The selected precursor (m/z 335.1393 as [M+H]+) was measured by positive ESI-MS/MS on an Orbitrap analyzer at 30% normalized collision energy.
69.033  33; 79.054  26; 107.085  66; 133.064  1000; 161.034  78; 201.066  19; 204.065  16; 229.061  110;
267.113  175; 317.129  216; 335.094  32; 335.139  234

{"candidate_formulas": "C20H18N2O3 (+0.8 ppm), C13H18N8OS (-1.2 ppm), C10H19FN8O2S (-4.6 ppm); 33 CHNOPSFCl formulas within 5 ppm", "formula": "C20H18N2O3", "fragments": "317.129 C20H17N2O2+; 267.113 C16H15N2O2+; 133.064 C9H9O+", "neutral_losses": "H2O (water) to 317.129", "groups": "amide; benzene ring; furan", "smiles": "CCc1ccc(C(=O)Nc2cccc(NC(=O)c3ccco3)c2)cc1"}
